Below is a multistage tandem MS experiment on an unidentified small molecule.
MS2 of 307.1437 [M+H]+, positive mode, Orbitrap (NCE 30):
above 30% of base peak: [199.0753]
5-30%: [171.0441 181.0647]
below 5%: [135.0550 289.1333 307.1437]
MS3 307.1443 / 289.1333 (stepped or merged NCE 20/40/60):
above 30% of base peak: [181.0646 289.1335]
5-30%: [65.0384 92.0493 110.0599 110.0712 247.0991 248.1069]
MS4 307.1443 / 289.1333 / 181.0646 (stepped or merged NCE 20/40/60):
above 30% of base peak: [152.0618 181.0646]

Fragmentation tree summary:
C19H19N2O2+, minus H2O gives C19H17N2O+, minus C6H8N2 gives C13H9O+
Formula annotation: C19H18N2O2. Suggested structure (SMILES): CCOc1ccc2ccccc2c1C(=O)Nc1cc(C)ccn1.
